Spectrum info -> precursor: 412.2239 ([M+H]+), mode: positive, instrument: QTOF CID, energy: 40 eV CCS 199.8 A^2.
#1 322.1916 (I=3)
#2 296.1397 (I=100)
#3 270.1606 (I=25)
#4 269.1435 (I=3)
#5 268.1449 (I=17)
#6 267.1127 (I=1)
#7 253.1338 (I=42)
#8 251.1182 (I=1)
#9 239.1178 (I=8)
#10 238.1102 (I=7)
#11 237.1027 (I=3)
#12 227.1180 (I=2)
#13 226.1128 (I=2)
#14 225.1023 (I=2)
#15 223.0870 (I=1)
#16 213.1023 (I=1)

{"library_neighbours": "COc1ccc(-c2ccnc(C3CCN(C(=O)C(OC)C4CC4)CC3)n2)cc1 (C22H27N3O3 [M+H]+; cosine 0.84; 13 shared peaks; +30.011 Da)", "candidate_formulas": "C23H35ClFNS (+0.8 ppm), C23H29N3O4 (+2.0 ppm), C16H26FN9O3 (+5.7 ppm); 75 CHNOPSFCl formulas within 10 ppm", "formula": "C23H29N3O4", "smiles": "CCOC(=O)C(CC)C(=O)N1CCC(c2nccc(-c3ccccc3OC)n2)CC1"}
